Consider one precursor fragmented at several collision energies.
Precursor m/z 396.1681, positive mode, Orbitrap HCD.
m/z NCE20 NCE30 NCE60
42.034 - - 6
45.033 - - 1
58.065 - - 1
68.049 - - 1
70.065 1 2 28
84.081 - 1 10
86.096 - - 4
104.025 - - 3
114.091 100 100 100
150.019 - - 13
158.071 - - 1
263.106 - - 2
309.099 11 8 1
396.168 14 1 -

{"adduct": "[M+H]+", "formula": "C20H21N5O4", "class": "Organoheterocyclic compounds / Benzimidazoles", "smiles": "O=C(Nc1nc2ccccc2n1CCN1CCOCC1)c1cccc([N+](=O)[O-])c1", "name": "IRAK-1-4 Inhibitor I"}
